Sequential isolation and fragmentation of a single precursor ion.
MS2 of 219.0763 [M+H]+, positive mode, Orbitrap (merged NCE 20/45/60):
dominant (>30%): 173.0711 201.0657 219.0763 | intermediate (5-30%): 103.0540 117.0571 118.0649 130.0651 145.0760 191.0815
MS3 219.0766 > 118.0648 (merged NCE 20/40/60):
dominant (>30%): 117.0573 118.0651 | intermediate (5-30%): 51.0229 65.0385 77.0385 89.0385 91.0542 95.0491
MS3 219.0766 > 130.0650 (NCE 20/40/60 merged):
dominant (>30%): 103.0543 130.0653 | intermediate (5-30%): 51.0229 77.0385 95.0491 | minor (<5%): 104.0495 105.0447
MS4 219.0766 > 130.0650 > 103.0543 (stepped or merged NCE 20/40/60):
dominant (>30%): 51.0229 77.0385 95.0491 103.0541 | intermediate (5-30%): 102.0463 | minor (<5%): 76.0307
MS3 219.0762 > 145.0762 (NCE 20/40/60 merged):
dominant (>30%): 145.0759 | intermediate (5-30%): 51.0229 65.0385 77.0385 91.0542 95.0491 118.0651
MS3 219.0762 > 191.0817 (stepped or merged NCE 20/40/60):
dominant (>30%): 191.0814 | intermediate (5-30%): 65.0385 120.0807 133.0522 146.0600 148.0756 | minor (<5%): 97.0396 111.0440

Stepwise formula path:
C11H11N2O3+ -(C2H2O3)-> C9H9N2+
C11H11N2O3+ -(CO)-> C10H11N2O2+
Empirical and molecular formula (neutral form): C11H10N2O3
Which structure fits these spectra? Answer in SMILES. Cc1c[nH]c(=O)n1-c1cccc(C(=O)O)c1
